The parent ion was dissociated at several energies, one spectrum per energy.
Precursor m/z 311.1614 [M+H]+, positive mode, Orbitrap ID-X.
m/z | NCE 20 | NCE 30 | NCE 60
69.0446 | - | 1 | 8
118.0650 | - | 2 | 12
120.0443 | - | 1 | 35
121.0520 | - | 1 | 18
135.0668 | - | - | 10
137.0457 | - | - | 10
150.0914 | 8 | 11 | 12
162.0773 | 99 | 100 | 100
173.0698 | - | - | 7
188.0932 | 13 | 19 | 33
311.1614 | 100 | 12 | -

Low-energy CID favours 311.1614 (C16H19N6O+), whereas high-energy CID favours 162.0773 (C7H8N5+).
Q: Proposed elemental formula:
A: C16H18N6O
Q: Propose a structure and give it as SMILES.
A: COc1ccccc1N1CCN(c2ncc(C#N)c(N)n2)CC1
